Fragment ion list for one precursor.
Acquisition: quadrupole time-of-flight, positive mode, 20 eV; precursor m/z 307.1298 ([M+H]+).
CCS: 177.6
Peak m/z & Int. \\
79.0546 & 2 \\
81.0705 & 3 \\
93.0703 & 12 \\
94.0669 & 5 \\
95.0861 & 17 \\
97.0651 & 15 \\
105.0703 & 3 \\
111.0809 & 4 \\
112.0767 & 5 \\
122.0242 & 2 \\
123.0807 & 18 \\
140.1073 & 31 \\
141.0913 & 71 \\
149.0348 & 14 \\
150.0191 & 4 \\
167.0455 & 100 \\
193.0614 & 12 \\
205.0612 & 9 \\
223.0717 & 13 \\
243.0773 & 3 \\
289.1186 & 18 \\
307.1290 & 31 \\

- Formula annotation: C15H18N2O5
- Structure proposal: O=C(O)c1cccc(C(=O)NC2CCOC3(CCOC3)C2)n1
